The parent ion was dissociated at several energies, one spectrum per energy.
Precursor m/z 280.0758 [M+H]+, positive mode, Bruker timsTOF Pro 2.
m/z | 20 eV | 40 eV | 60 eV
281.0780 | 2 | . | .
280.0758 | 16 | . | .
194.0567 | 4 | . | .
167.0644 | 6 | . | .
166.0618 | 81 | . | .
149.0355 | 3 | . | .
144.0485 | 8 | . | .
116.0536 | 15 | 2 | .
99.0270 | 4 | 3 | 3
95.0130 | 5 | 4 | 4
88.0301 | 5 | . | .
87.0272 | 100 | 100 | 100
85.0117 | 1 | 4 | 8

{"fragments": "166.0618 C7H8N3O2+; 116.0536 C5H10NS+; 87.0272 C4H7S+", "formula": "C12H13N3O3S", "smiles": "O=C(NCc1noc(-c2ccco2)n1)C1CCCS1"}
